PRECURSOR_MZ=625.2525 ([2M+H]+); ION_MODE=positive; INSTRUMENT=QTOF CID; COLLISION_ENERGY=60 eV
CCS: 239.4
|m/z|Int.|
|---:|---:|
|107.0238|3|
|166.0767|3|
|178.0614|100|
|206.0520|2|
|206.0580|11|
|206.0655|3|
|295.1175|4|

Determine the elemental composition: C16H16N4O3
Peak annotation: 206.0580 C9H8N3O3+, 178.0614 C8H8N3O2+, 107.0238 C5H3N2O+
Key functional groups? amide; nitrile; benzene ring; pyrimidine
Chemical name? 2-(5-cyano-3-ethyl-2,6-dioxo-1,2,3,6-tetrahydropyrimidin-1-yl)-N-(4-methylphenyl)acetamide
Propose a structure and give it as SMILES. CCn1cc(C#N)c(=O)n(CC(=O)Nc2ccc(C)cc2)c1=O
